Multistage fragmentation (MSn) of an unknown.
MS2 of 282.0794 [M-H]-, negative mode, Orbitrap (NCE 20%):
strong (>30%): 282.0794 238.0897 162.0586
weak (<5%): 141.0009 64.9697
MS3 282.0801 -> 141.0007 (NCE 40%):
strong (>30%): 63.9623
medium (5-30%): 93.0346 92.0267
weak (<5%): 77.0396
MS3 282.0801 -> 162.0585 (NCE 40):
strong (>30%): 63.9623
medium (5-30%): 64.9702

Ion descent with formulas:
C13H16NO4S- -(C7H11NO2)-> C6H5O2S-
C13H16NO4S- -(C7H4O2)-> C6H12NO2S-
{"formula": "C13H17NO4S", "smiles": "O=C(O)c1cccc(S(=O)(=O)N2CCCCCC2)c1"}
